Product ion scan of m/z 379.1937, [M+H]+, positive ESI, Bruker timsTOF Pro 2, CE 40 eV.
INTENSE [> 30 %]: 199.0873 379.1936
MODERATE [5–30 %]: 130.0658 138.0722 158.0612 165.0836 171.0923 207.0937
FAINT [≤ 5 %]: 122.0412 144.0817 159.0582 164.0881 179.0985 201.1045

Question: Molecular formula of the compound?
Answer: C22H23FN4O
Question: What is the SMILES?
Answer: c1(N2CCN(C(=O)c3ccc(-n4nc(C)cc4C)cc3)CC2)ccccc1F
